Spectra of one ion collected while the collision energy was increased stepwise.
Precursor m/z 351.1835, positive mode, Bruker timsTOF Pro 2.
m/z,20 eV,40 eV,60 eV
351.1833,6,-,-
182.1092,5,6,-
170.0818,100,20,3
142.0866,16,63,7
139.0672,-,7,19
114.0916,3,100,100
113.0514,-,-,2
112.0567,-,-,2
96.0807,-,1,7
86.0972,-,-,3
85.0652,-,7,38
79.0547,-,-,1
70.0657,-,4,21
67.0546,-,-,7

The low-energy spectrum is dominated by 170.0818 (C8H12NO3+), the high-energy spectrum by 114.0916 (C6H12NO+).
Adduct	[M+H]+
Fragments	170.0818 C8H12NO3+; 142.0866 C7H12NO2+; 139.0672 C7H8FN2+; 114.0916 C6H12NO+; 85.0652 C5H9O+; 70.0657 C4H8N+
Formula	C17H23FN4O3
Smiles	O=C(CN1CCCCC(O)C1=O)N1CCN(c2ncccc2F)CC1
